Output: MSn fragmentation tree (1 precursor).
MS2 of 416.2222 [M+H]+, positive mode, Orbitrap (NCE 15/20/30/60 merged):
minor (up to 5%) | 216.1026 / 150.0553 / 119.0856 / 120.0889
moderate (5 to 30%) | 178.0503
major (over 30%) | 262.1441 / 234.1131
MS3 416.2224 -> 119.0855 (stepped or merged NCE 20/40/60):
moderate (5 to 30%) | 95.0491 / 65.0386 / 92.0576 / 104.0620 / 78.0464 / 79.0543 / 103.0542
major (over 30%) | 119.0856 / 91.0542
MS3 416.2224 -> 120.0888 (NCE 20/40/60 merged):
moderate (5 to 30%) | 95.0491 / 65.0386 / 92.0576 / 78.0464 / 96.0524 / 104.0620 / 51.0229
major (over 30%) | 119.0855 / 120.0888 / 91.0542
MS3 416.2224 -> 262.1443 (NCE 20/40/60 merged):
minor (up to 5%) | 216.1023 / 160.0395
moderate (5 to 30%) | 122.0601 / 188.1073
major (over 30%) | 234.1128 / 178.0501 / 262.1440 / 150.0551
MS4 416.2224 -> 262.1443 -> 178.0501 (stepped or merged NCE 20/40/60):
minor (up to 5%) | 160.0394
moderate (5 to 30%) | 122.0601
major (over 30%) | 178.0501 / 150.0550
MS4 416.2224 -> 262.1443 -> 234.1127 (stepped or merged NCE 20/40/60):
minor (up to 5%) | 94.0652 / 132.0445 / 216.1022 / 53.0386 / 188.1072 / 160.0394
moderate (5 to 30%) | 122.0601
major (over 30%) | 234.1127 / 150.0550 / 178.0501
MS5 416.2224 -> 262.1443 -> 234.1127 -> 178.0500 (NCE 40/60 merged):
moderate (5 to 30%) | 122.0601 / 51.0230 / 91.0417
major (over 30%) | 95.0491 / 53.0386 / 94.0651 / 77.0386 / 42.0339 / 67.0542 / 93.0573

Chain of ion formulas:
C27H30NO3+ -(C18H19NO3)-> C9H11+
C27H30NO3+ -(C12H10)-> C15H20NO3+ -(C6H12)-> C9H8NO3+
C27H30NO3+ -(C12H10)-> C15H20NO3+ -(C2H4)-> C13H16NO3+ -(C4H8)-> C9H8NO3+
What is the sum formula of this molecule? C27H29NO3
Class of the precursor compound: Quinolines and derivatives / Phenylquinolines
Name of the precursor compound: ITD-1
Annotation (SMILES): CCOC(=O)C1=C(C)NC2=C(C(=O)CC(C)(C)C2)C1c1ccc(-c2ccccc2)cc1
